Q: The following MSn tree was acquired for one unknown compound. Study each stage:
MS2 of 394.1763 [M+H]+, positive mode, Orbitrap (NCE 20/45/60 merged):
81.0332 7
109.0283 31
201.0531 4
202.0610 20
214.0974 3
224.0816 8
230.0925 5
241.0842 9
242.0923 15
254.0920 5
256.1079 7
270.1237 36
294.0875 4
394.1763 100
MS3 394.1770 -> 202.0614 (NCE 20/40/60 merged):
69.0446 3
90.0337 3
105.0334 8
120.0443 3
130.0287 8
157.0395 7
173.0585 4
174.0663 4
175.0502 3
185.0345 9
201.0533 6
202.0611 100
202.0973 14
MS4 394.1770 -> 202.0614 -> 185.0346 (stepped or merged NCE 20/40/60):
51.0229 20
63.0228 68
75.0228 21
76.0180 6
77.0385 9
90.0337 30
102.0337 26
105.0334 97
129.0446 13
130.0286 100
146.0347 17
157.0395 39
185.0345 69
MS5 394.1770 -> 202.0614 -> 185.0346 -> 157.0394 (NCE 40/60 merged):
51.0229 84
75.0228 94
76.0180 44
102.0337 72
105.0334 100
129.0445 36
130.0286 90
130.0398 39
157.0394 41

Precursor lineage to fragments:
C22H24N3O4+ -(C12H16O2)-> C10H8N3O2+ -(H3N)-> C10H5N2O2+ -(CO)-> C9H5N2O+
Chemical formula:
C22H23N3O4
Structure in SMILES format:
C(C)Oc1ccccc1Oc1cnc(N)nc1-c1ccc(OCC(=C)C)cc1O
